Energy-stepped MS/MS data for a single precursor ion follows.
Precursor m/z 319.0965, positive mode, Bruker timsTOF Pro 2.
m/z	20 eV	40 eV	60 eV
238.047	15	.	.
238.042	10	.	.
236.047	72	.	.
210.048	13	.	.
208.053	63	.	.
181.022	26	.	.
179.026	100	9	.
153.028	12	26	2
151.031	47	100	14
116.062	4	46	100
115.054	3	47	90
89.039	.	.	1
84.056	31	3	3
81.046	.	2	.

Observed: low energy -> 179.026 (C10H8ClO+) base peak; high energy -> 116.062 (C9H8+) base peak.
ADDUCT	[M+H]+
FRAGMENTS	236.047 C12H11ClNO2+, 208.053 C11H11ClNO+, 179.026 C10H8ClO+, 151.031 C9H8Cl+, 116.062 C9H8+, 115.054 C9H7+, 84.056 C3H6N3+
FORMULA	C15H15ClN4O2
NAME	2-{[1-(3-chlorophenyl)cyclopropyl]formamido}-N-(1H-pyrazol-4-yl)acetamide
SMILES	O=C(CNC(=O)C1(c2cccc(Cl)c2)CC1)Nc1cn[nH]c1
